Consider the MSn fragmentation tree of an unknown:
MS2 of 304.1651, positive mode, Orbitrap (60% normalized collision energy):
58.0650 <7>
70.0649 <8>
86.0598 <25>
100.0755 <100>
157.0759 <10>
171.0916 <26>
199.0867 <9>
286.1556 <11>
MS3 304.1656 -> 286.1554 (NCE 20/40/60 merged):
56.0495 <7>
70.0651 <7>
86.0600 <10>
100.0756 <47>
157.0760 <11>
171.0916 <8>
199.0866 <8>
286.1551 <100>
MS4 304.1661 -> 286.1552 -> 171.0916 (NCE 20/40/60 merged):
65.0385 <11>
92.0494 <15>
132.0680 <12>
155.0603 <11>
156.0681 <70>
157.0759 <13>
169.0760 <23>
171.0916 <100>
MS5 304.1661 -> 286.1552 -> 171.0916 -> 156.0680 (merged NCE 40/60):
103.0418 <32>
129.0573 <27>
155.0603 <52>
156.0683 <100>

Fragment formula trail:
C16H22N3O3+ -(H2O)-> C16H20N3O2+ -(C5H9NO2)-> C11H11N2+ -(CH3)-> C10H8N2+
{"adduct": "[M+H]+", "formula": "C16H21N3O3", "smiles": "CCC(O)c1nc2ccccc2n1CC(=O)N1CCOCC1"}
